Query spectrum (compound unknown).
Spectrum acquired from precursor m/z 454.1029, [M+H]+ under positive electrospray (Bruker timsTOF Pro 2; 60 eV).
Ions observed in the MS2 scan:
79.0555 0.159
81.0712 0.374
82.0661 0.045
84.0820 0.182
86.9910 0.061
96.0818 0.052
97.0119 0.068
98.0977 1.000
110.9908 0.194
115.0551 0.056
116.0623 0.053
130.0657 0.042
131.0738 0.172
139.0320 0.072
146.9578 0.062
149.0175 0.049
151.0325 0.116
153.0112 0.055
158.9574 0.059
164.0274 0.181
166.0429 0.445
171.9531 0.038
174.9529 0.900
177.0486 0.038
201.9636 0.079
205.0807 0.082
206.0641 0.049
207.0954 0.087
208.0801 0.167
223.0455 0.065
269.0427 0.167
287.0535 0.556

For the [M+H]+ case the neutral comes to 454.1029 - 1.0073 = 453.0956 Da.
The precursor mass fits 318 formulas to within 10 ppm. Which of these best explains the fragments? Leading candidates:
C16H25FN3O5PS2 -0.2 ppm, 100%
C17H25ClFN3O4S2 -0.6 ppm, 100%
C15H21F2N5O5S2 +0.9 ppm, 100%
C20H24ClN3O3S2 +1.9 ppm, 100%
Candidates C20H24ClN3O3S2 and C15H21F2N5O5S2 share identical fragment coverage; final call C20H24ClN3O3S2 (+1.9 ppm, RDBE 10).
So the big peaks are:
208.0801 C11H14NOS+, loss of C9H11ClN2O2S
174.9529 C5H3O3S2+, loss of C15H22ClN3
151.0325 C7H7N2S+, loss of C13H18ClNO3S
131.0738 C9H9N+, loss of C11H16ClN2O3S2
110.9908 C5H3OS+, loss of C15H22ClN3O2S
98.0977 C6H12N+, loss of C14H13ClN2O3S2
84.0820 C5H10N+, loss of C15H15ClN2O3S2; tetrahydropyridinium (piperidine type)
81.0712 C6H9+, loss of C14H16ClN3O3S2
79.0555 C6H7+, loss of C14H18ClN3O3S2
Annotation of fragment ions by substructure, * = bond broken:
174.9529 *C(=O)c1sccc1S(*)(=O)=O
131.0738 *c1ccc2c(c1)CCN(*)C2
110.9908 *C(=O)c1sccc1*
98.0977 *CC1CCCCN1
Record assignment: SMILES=O=C(NCC1CCCCN1)c1sccc1S(=O)(=O)N1CCc2cc(Cl)ccc2C1; formula=C20H24ClN3O3S2
